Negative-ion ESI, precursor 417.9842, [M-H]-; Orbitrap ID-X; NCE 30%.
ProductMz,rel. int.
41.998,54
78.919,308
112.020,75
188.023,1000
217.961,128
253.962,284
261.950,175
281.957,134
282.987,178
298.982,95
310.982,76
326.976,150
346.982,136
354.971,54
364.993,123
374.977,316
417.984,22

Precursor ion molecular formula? C17H10BrFN3O4-. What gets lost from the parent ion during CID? CHNO (isocyanic acid) to 374.977. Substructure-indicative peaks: 78.919 = bromide. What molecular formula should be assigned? C17H11BrFN3O4. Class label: Benzenoids > Benzene and substituted derivatives > Halobenzenes. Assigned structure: Fc1cc(Br)ccc1CN1C(=O)c2cccn2C2(CC(=O)NC2=O)C1=O. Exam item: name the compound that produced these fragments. Ranirestat.
